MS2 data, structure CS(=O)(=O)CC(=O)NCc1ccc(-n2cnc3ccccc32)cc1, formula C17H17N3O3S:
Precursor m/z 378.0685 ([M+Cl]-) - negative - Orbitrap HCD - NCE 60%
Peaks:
strong: 93.001 [C2H5O2S-] | medium: 77.978 [CH2O2S-], 79.957 [O3S-], 63.962 [O2S-] | weak: 78.985 [CH3O2S-]
